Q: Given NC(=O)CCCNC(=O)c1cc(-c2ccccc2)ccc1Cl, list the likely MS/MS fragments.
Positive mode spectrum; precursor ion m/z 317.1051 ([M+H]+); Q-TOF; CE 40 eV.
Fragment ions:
m_z = [215.0263, 152.0627, 187.0319];
abundance = [1000, 945, 120];
annotation = ["C13H8ClO+", "C12H8+", "C12H8Cl+"]
